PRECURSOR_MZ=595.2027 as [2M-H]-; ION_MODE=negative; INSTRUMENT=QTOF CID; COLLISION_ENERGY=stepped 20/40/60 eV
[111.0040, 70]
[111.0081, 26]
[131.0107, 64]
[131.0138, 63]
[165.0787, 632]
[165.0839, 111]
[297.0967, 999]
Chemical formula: C13H13F3N4O. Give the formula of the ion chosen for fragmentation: C26H25F6N8O2-. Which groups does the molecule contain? amide; benzene ring; aryl fluoride. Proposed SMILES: Cc1nc(CCCNC(=O)c2c(F)cc(F)cc2F)n[nH]1.
